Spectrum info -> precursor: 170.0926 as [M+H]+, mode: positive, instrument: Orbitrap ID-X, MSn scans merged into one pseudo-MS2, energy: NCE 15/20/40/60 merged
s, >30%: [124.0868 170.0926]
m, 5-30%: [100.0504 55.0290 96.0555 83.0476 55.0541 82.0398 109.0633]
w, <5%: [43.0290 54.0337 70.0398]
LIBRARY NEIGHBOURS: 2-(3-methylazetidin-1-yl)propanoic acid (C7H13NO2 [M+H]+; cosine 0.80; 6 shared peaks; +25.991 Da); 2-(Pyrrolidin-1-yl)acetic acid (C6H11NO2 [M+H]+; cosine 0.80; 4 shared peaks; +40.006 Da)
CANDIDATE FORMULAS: C7H11N3O2 (+1.2 ppm)
FORMULA: C7H11N3O2
FRAGMENTS: 124.0868 C6H10N3+, 100.0504 C3H6N3O+, 96.0555 C4H6N3+, 83.0476 C3H5N3+, 55.0541 C4H7+
NEUTRAL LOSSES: CH2O2 (formic acid (or H2O + CO)) to 124.0868
SMILES: CC(C)C(C(=O)O)c1ncn[nH]1
